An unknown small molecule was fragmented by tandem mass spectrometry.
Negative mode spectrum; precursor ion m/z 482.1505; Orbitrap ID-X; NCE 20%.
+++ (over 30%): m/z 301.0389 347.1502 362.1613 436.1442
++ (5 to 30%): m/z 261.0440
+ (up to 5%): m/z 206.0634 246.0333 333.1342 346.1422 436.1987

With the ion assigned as [M+HCOO]-, the free molecule has mass 482.1505 - 44.9982 = 437.1523.
Formula: C22H23N5O3S, +0.3 ppm, RDBE 14 (one of 96 candidates at 5 ppm).
Subformula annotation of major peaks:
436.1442 C22H22N5O3S-, loss of formic acid from the adduct (CH2O2)
301.0389 C13H9N4O3S-, loss of C10H15NO2
261.0440 C11H9N4O2S-, loss of C12H15NO3
Q: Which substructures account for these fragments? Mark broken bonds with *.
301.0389 *C(=O)CSc1nnc(-c2cc3cccc(OC)c3o2)n1N
261.0440 *Sc1nnc(-c2cc3cccc(OC)c3o2)n1N
On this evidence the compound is 2-{[4-amino-5-(7-methoxy-1-benzofuran-2-yl)-4H-1,2,4-triazol-3-yl]sulfanyl}-N-[2-(propan-2-yl)phenyl]acetamide (C22H23N5O3S), SMILES COc1cccc2cc(-c3nnc(SCC(=O)Nc4ccccc4C(C)C)n3N)oc12.
